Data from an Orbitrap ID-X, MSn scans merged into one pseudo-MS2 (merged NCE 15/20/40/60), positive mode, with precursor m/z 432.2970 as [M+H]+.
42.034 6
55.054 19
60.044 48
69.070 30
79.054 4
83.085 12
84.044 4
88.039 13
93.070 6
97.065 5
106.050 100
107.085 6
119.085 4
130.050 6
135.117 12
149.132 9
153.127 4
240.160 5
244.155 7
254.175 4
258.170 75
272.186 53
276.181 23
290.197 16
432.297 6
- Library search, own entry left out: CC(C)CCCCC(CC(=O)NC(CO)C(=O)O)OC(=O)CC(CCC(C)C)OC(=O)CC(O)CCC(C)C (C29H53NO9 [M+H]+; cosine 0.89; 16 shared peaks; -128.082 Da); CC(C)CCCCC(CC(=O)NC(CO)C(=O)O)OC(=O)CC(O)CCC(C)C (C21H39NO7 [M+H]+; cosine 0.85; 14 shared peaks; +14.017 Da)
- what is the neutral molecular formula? C22H41NO7
- Translate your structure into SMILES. CCC(C)CCC(O)CC(=O)OC(CCCCC(C)C)CC(=O)NC(CO)C(=O)O
